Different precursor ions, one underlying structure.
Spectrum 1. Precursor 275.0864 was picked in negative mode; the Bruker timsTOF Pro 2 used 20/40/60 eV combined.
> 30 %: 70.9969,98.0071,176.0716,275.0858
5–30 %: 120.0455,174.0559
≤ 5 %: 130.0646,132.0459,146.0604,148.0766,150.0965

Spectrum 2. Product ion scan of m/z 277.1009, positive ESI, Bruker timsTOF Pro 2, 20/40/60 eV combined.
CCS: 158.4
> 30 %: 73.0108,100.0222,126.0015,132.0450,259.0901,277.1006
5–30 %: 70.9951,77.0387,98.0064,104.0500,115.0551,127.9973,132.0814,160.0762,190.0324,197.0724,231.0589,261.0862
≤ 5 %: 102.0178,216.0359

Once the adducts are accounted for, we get 276.0937 from 275.0864 as [M-H]-; 276.0936 from 277.1009 as [M+H]+.
Best-fit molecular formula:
C14H16N2O2S
Annotate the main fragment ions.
from the [M-H]- precursor, 176.0716 C10H10NO2-, 148.0766 C9H10NO-, 146.0604 C9H8NO-, 120.0455 C7H6NO-, 98.0071 C4H4NS-
What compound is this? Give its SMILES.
Cc1ncsc1C(=O)Nc1cccc(CCCO)c1
